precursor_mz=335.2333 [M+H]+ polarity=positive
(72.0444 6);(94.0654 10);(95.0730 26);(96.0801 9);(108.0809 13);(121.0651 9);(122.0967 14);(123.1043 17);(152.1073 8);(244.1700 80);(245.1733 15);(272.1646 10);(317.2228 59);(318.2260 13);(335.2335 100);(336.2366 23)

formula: C19H30N2O3
groups: amide, alcohol, tertiary amine, benzene ring, piperidine
smiles: CCc1cccc(OCCN2CCCC(O)(CC(=O)N(C)C)C2)c1
instrument: Bruker timsTOF Pro 2
collision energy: stepped 20/40/60 eV
ccs: 186.0
